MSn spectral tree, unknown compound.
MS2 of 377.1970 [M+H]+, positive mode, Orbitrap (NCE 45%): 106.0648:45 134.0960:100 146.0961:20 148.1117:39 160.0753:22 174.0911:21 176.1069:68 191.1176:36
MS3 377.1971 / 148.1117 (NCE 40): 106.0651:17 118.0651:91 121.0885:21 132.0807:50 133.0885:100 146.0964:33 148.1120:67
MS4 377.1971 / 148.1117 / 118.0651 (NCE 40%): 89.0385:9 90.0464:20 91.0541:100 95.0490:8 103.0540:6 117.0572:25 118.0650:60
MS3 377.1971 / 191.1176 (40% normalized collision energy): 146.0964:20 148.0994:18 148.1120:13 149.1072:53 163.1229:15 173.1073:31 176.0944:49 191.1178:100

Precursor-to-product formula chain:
C22H25N4O2+, minus C12H11N3O2 gives C10H14N+, minus C2H6 gives C8H8N+
formula: C22H24N4O2
smiles: CN(C)c1cccc(CCc2nc(C3CC(=O)N(c4ccccc4)C3)no2)c1
